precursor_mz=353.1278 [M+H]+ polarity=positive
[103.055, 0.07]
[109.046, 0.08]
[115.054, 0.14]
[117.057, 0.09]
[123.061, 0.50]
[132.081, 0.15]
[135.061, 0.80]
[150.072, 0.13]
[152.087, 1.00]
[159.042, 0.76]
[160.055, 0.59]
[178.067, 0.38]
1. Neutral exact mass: 352.1199
2. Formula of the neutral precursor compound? C18H16F4N2O
3. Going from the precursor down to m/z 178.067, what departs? C8H8F3N
4. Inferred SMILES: O=C(NCc1cccc(C(F)(F)F)c1)N1CCc2c(F)cccc2C1
5. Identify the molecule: 5-fluoro-N-{[3-(trifluoromethyl)phenyl]methyl}-1,2,3,4-tetrahydroisoquinoline-2-carboxamide
6. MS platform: Bruker timsTOF Pro 2
7. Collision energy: 40 eV
8. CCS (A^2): 180.2
